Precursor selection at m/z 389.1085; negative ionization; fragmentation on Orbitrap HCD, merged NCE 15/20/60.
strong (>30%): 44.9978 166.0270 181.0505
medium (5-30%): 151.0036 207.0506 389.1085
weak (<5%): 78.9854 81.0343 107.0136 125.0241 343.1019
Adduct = [M+HCOO]-
Formula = C15H20O9
Fragments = 181.0505 C9H9O4-, 166.0270 C8H6O4-, 44.9978 CHO2-
Class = Phenylpropanoids and polyketides > Tannins
Groups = ester, alcohol, methoxy, glycoside, benzene ring
Smiles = COC(=O)c1ccc(OC2OC(CO)C(O)C(O)C2O)c(OC)c1
Name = Methyl vanillate glucoside
